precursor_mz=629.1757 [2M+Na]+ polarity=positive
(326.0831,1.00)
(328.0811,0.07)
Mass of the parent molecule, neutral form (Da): 303.0929
Write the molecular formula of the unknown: C16H17NO3S
State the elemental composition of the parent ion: C32H34N2NaO6S2+
Instrument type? Bruker timsTOF Pro 2
Which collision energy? 20 eV
Collision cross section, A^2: 250.0
